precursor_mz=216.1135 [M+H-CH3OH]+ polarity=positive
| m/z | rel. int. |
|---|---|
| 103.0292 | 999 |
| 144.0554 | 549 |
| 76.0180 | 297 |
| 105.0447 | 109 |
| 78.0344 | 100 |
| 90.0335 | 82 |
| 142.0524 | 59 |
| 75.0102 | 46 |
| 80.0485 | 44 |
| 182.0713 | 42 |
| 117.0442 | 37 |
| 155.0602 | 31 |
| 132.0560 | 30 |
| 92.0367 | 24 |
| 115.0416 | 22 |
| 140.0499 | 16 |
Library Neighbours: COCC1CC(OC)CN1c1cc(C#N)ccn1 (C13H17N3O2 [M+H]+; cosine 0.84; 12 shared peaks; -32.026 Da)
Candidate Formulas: C13H17N3O2 (+1.5 ppm), C10H18FN3O3 (-3.2 ppm), C12H22ClNO2 (-5.9 ppm); 6 CHNOPSFCl formulas within 10 ppm
Formula: C13H17N3O2
Smiles: COCC1CC(OC)CN1c1ncccc1C#N
Instrument: Bruker timsTOF Pro 2
Collision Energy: 60 eV
Ccs: 143.1
